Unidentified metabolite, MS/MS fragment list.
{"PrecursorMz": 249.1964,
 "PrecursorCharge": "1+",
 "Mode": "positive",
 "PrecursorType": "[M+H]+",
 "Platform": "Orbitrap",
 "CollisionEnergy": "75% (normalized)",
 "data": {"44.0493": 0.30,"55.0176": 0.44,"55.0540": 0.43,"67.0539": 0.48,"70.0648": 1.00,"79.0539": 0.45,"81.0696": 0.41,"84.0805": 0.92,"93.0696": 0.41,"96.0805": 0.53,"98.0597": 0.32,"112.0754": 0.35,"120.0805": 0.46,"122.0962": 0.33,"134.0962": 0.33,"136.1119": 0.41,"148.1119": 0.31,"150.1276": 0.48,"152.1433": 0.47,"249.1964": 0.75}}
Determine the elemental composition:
C15H24N2O
Canonical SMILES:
O=C1CCCC2C3CCCN4CCCC(CN12)C34
In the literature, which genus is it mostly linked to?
Sophora
